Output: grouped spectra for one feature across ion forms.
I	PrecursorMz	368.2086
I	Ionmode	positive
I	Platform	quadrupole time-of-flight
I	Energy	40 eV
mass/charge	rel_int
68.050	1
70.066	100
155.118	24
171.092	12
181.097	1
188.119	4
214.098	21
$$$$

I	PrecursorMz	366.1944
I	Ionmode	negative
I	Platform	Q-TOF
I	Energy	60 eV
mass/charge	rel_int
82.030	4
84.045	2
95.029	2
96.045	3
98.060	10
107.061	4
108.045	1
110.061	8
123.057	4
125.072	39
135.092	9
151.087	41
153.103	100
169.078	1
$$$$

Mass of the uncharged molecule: 367.2013 from 368.2086 as [M+H]+; 367.2017 from 366.1944 as [M-H]-.
{"formula": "C20H25N5O2", "fragments": "from the [M+H]+ precursor, 214.098 C12H12N3O+, 188.119 C11H14N3+, 171.092 C11H11N2+, 155.118 C8H15N2O+, 70.066 C4H8N+", "smiles": "O=C(NC1CC1)C1CCCN1C(=O)NCCc1cnn(-c2ccccc2)c1", "name": "N2-cyclopropyl-N1-[2-(1-phenyl-1H-pyrazol-4-yl)ethyl]pyrrolidine-1,2-dicarboxamide"}
